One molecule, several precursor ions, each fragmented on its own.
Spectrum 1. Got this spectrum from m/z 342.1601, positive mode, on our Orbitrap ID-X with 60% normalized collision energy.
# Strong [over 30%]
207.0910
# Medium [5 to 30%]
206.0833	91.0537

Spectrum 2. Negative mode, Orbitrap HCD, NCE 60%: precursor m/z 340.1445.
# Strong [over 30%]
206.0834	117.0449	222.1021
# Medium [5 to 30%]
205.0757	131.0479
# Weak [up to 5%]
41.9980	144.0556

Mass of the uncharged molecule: 341.1528 from 342.1601 as [M+H]+, 341.1518 from 340.1445 as [M-H]-.
Molecular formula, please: C22H19N3O
Which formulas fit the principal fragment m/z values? from the [M-H]- precursor, 222.1021 C14H12N3-; 206.0834 C14H10N2-; 205.0757 C14H9N2-; 117.0449 C7H5N2-; 41.9980 CNO-
Give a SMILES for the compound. O=C(Cc1ccccc1)NC(c1ccccc1)c1nc2ccccc2[nH]1
